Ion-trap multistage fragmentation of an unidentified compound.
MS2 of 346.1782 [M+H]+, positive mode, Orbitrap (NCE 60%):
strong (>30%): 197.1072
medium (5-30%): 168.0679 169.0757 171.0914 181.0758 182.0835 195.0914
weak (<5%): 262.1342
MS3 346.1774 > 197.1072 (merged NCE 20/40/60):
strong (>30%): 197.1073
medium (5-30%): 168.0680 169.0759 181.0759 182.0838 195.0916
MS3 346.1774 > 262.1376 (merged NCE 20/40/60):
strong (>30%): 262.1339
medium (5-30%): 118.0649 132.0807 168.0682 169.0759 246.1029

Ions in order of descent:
C19H20N7+ -(C6H7N5)-> C13H13N2+
What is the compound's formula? C19H19N7
Annotated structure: Cc1cc(N2CCC(c3ccc4cccnc4n3)CC2)n2ncnc2n1
